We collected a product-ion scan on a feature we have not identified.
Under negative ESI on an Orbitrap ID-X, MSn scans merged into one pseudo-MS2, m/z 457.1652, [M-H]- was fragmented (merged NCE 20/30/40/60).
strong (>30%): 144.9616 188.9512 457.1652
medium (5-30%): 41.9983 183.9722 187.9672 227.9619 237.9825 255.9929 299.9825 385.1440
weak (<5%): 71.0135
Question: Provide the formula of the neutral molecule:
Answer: C22H32Cl2N2O4
Question: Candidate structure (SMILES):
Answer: C(CCCC)N(CCCCC)C(=O)C(CCC(=O)O)NC(=O)c1ccc(Cl)c(Cl)c1
Question: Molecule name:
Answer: Lorglumide
